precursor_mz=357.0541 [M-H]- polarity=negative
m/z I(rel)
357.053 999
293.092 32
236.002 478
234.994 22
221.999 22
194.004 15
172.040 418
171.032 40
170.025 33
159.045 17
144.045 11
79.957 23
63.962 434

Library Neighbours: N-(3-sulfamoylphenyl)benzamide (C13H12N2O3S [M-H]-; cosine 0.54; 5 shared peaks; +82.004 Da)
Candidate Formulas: C10H8F6N6O2 (+0.2 ppm), C10H16F6N2OS2 (+1.5 ppm), C11H16ClF5O5 (+2.1 ppm), C15H16F2N2O2S2 (-2.1 ppm), C17H14N2O5S (-2.7 ppm); 74 CHNOPSFCl formulas within 5 ppm
Formula: C17H14N2O5S
Name: Calmagite
Smiles: Cc1ccc(O)c(N=Nc2c(O)cc(S(=O)(=O)O)c3ccccc23)c1
Instrument: Orbitrap ID-X
Collision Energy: stepped or merged NCE 20/30/60
